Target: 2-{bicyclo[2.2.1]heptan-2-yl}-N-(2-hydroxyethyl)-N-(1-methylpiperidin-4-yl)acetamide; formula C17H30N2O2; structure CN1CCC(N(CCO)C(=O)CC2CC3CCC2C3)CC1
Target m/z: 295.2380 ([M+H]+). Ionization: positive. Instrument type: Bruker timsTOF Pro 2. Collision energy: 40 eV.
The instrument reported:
productMz <- c(159.149, 109.102, 98.097, 96.081, 95.086, 81.070, 70.066, 67.055)
I <- c(7, 23, 100, 3, 7, 2, 8, 7)
CCS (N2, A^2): 175.5
